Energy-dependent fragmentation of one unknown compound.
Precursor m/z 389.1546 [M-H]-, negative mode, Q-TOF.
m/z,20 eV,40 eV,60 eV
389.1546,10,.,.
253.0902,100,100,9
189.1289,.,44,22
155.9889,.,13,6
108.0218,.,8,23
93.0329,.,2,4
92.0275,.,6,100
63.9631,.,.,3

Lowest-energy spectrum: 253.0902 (C13H17O3S-) on top. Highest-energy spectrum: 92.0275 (C6H4O-) on top.
FRAGMENTS	253.0902 C13H17O3S-; 189.1289 C13H17O-; 155.9889 C6H4O3S-; 92.0275 C6H4O-
FORMULA	C20H26N2O4S
SMILES	Cc1noc(C2CC2)c1NS(=O)(=O)c1ccc(OCC2CCCCC2)cc1
